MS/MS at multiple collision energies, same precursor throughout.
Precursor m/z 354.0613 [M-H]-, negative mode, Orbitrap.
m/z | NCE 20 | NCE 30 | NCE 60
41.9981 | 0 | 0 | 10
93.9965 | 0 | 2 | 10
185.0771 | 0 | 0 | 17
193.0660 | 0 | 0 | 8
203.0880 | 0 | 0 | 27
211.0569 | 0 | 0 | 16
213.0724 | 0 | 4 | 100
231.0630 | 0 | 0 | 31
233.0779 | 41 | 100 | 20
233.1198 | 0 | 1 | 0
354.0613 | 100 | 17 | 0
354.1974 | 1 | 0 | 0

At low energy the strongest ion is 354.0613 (C16H14F2NO4S-), but at high energy 213.0724 (C14H10FO-) outgrows it.
1. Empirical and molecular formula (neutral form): C16H15F2NO4S
2. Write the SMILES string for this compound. CC(C(=O)NS(C)(=O)=O)c1ccc(-c2ccc(O)c(F)c2)c(F)c1
